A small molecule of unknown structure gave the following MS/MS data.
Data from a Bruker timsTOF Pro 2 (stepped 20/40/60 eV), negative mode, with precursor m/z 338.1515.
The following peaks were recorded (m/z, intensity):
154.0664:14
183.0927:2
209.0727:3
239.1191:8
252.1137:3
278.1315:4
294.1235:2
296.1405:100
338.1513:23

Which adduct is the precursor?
[M-H]-
Neutral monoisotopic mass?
339.1583
Main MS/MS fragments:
296.1405 C17H18N3O2-; 239.1191 C15H15N2O-; 154.0664 C11H8N-
Deduce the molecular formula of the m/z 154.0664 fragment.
C11H8N-
What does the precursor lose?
C2H2O (ketene) to 296.1405
Empirical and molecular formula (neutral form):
C19H21N3O3
Count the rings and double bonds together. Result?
11
Groups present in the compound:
amide; alcohol; benzene ring; pyridine; pyrrolidine
Proposed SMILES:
CC(=O)N1CC(O)CC1C(=O)NCc1ccnc(-c2ccccc2)c1
